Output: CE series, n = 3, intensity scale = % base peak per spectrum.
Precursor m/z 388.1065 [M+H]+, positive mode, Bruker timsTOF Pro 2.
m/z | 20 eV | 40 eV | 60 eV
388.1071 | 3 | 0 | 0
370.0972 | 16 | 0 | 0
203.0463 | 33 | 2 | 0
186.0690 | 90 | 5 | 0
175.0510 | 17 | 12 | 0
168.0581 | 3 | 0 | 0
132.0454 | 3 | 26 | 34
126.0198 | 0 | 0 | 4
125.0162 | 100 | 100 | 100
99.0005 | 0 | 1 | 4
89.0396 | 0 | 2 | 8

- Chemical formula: C19H18ClN3O4
- Resolved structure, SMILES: O=C(Cn1c(=O)[nH]c(=O)c2ccccc21)N(CCO)Cc1ccc(Cl)cc1
